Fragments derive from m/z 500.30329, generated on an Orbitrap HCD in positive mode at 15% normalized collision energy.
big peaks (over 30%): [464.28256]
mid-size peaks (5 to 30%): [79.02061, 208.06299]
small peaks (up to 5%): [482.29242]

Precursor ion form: [M+H]+. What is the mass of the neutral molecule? 499.2968. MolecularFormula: C26H45NO6S. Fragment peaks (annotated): 482.29242 C26H44NO5S+; 464.28256 C26H42NO4S+; 208.06299 C7H14NO4S+. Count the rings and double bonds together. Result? 5. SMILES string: O=S(=O)(O)CCNC(=O)CCC(C)C1CCC2C3C(O)CC4CC(O)CCC4(C)C3CCC12C.
